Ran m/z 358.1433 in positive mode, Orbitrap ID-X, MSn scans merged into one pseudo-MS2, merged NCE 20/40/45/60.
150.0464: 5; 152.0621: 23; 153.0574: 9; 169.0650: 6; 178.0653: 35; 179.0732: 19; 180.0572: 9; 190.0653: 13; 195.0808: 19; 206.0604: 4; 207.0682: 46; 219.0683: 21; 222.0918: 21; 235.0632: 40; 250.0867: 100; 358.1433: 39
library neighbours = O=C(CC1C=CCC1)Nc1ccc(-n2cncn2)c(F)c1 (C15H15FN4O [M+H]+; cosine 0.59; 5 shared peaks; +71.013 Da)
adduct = [M+H]+
candidate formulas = C23H19NO3 (-1.3 ppm), C16H16FN7O2 (+3.0 ppm), C14H28ClNO5S (-4.6 ppm), C11H22F2N5O4P (-4.8 ppm); 38 CHNOPSFCl formulas within 5 ppm
formula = C23H19NO3
fragments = 250.0867 C16H12NO2+; 235.0632 C15H9NO2+; 222.0918 C15H12NO+; 219.0683 C15H9NO+; 207.0682 C14H9NO+; 206.0604 C14H8NO+; 195.0808 C14H11O+; 190.0653 C14H8N+
smiles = c1(OC)ccc(C(=C2C(=O)Nc3ccccc32)c2ccc(OC)cc2)cc1
